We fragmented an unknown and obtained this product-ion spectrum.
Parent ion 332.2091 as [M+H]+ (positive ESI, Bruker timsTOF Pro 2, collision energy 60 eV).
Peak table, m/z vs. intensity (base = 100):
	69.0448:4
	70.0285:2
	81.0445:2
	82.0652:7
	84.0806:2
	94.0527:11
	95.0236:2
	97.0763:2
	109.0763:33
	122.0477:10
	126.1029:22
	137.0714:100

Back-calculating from [M+H]+, 332.2091 - 1.0073 yields a neutral mass of 331.2018 Da.
Formula: C17H25N5O2, +3.0 ppm, RDBE 8 (one of 16 candidates at 10 ppm).
Fragments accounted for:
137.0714 C7H9N2O+, loss of C10H17N3O
126.1029 C6H12N3+, loss of C11H14N2O2
109.0763 C6H9N2+, loss of C11H17N3O2
94.0527 C5H6N2+, loss of C12H20N3O2
82.0652 C5H8N+, loss of C12H18N4O2
69.0448 C3H5N2+, loss of C14H21N3O2
Putative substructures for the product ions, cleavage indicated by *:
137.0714 *C(=O)c1c[nH]c(C(C)C)n1
109.0763 *c1c[nH]c(C(C)C)n1
82.0652 *C1CCCN(*)C1
69.0448 *c1c[nH]c(*)n1
Match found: C17H25N5O2 / C1CCC(c2noc(C(C)C)n2)CN1C(=O)c1c[nH]c(C(C)C)n1
